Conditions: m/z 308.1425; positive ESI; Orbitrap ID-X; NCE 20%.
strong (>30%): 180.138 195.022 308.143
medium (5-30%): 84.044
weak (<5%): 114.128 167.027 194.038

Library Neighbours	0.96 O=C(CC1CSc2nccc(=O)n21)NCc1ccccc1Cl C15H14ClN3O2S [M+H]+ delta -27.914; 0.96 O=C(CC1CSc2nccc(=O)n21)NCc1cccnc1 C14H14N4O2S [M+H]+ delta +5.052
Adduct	[M+H]+
Formula	C15H21N3O2S
Rdbe	7
Smiles	O=C(CC1CSc2nccc(=O)n21)NC1CCCCCC1
